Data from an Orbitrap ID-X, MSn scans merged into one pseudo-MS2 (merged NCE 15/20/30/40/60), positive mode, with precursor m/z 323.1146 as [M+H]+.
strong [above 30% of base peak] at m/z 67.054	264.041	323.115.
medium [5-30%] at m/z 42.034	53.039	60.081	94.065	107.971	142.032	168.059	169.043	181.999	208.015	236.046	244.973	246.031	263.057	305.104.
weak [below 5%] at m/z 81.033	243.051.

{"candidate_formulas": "C12H17F3N4OS (-0.6 ppm), C9H16ClFN8O2 (+1.4 ppm), C7H20F2N6O2S2 (+5.0 ppm); 32 CHNOPSFCl formulas within 5 ppm", "formula": "C12H17F3N4OS", "smiles": "CCCNC(=O)C1CCCN(c2nc(C(F)(F)F)ns2)C1"}
